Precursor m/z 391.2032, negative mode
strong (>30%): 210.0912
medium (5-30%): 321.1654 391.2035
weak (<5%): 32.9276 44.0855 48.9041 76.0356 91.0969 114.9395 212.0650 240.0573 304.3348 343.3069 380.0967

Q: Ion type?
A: [M-H]-
Q: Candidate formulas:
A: C24H28N2O3 (+1.2 ppm), C13H31ClF2N6O3 (-2.4 ppm), C16H29FN4O6 (+8.6 ppm), C14H31F3N4O3S (+9.1 ppm); 64 CHNOPSFCl formulas within 10 ppm
Q: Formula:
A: C24H28N2O3
Q: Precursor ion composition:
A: C24H27N2O3-
Q: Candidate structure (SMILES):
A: CC(C)C(=O)N1CCC(C(=O)Nc2cccc(-c3ccc4c(c3)CCO4)c2)CC1
Q: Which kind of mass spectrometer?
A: Bruker timsTOF Pro 2
Q: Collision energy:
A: 40 eV
Q: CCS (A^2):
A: 223.2
